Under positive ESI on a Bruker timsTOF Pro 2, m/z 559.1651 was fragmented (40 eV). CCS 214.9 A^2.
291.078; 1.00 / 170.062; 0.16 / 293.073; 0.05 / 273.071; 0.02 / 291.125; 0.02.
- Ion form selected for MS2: [2M+Na]+
- State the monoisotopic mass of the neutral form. 268.0882
- Formula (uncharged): C12H16N2O3S
- Assign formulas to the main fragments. 170.062 C6H13NNaOS+
- What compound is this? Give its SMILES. CC1CN(C(=O)c2ncccc2O)CCS(=O)C1
